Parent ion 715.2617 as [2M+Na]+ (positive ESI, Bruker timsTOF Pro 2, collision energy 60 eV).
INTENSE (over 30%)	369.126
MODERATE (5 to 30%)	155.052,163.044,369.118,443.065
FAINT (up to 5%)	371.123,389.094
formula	C18H22N2O3S
smiles	CCS(=O)(=O)N1CCC(NC(=O)c2cccc3ccccc23)CC1
name	N-[1-(ethanesulfonyl)piperidin-4-yl]naphthalene-1-carboxamide
